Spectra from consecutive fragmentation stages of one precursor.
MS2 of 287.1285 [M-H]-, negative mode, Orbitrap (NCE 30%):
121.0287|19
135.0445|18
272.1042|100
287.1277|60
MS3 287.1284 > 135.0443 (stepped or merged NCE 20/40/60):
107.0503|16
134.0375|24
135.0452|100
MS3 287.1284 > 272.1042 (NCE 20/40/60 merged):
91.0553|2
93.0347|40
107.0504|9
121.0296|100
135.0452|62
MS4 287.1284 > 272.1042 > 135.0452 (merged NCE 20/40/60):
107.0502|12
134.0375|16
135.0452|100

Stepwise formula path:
C17H19O4- -(C9H12O2)-> C8H7O2-
C17H19O4- -(CH3)-> C16H16O4- -(C8H9O2)-> C8H7O2-
Q: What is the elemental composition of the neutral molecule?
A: C17H20O4
Q: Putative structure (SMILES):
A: COc1cc(CCC(O)c2cccc(O)c2)ccc1OC
Q: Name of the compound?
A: (R)-3-(3-(3,4-DIMETHOXYPHENYL)-1-HYDROXYPROPYL)PHENOL
